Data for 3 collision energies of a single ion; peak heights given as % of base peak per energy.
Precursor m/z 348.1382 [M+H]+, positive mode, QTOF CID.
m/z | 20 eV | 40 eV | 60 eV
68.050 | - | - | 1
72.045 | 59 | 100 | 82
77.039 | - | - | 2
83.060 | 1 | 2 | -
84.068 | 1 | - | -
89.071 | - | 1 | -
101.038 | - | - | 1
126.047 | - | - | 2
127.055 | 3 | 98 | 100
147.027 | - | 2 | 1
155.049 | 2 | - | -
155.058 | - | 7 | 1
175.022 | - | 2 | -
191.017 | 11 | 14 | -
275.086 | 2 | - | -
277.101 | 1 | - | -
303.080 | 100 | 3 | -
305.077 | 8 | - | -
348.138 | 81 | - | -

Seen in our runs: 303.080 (C15H15N2O3S+) tops the low-energy scan, 127.055 (C10H7+) tops the high-energy scan.
Base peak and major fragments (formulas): 303.080 C15H15N2O3S+, 191.017 C10H7O2S+, 127.055 C10H7+, 72.045 C3H6NO+. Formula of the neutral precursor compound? C17H21N3O3S. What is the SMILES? CN(C)C(=O)N1CCN(S(=O)(=O)c2ccc3ccccc3c2)CC1.
